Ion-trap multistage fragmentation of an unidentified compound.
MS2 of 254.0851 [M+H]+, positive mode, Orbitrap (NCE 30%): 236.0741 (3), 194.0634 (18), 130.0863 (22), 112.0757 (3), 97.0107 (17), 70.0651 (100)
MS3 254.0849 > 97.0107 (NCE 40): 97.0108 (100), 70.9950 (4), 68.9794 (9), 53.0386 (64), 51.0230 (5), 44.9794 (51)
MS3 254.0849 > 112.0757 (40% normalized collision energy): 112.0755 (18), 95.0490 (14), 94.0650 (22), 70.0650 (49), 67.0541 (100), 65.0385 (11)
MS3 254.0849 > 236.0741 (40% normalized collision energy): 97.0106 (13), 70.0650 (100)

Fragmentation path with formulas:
C12H16NO3S+ -(C7H11NO3)-> C5H5S+
C12H16NO3S+ -(C6H6O2S)-> C6H10NO+
C12H16NO3S+ -(H2O)-> C12H14NO2S+
Give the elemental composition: C12H15NO3S. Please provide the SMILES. O=C(O)CC1CCCN1C(=O)Cc1ccsc1.
